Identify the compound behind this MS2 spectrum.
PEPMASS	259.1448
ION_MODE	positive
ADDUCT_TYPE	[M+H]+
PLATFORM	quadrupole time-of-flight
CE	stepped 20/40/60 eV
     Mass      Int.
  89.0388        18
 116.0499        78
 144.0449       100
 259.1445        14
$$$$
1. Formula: C15H18N2O2
2. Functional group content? amide, benzene ring, indole, morpholine
3. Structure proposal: CC1OCCN(C(=O)c2cccc3[nH]ccc23)C1C
